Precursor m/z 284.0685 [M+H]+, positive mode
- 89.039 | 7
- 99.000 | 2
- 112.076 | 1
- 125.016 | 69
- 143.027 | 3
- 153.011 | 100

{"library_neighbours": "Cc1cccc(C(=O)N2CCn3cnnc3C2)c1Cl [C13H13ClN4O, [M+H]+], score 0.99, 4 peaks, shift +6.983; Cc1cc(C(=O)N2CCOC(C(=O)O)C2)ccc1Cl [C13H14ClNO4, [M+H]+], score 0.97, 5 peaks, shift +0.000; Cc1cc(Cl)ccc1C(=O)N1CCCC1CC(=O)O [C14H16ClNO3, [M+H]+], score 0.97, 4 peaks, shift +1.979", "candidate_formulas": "C13H14ClNO4 (+0.3 ppm), C11H10FN3O5 (+2.7 ppm), C7H14F4NO4P (+5.5 ppm); 37 CHNOPSFCl formulas within 10 ppm", "formula": "C13H14ClNO4", "fragments": "153.011 C8H6ClO+, 125.016 C7H6Cl+, 89.039 C7H5+", "diagnostic_ions": "125.016 = chlorobenzyl", "smiles": "Cc1ccc(C(=O)N2CCOCC2C(=O)O)cc1Cl", "instrument": "Bruker timsTOF Pro 2", "collision_energy": "40 eV", "ccs": "162.1"}
